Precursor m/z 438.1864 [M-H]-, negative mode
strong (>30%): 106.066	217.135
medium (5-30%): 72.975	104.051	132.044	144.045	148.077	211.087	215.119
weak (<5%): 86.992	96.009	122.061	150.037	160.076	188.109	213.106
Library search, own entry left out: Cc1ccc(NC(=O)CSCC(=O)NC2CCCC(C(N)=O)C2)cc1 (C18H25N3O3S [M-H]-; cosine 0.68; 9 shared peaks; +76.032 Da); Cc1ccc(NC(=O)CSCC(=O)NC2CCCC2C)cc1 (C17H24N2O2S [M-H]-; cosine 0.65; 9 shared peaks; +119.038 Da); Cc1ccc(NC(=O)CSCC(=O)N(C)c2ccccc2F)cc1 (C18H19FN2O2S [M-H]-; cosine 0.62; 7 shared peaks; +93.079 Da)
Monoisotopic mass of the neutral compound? 439.1930
Composition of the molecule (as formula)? C24H29N3O3S
Label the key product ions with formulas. 217.135 C13H17N2O-, 215.119 C13H15N2O-, 211.087 C13H11N2O-, 148.077 C9H10NO-, 132.044 C8H6NO-, 106.066 C7H8N-, 104.051 C7H6N-, 72.975 C2HOS-
Compound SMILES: Cc1ccc(NC(=O)CSCC(=O)N2CCC(C(=O)NCc3ccccc3)CC2)cc1
MS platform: Bruker timsTOF Pro 2
CE: 60 eV
CCS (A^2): 213.5
